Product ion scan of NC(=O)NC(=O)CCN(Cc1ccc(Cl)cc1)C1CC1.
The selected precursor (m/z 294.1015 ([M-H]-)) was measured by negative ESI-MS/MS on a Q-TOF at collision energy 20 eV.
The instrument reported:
70.0300:5[C3H4NO-] 180.0582:6[C10H11ClN-] 206.0376:15[C11H9ClNO-] 234.0695:100[C13H13ClNO-] 251.0962:9[C13H16ClN2O-] 294.1022:23[C14H17ClN3O2-]
CCS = 170.0
